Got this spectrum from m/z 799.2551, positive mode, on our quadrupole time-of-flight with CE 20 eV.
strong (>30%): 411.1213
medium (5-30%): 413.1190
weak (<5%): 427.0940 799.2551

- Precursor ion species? [2M+Na]+
- Molecule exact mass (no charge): 388.1318
- Molecular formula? C17H20N6O3S
- RDB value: 11
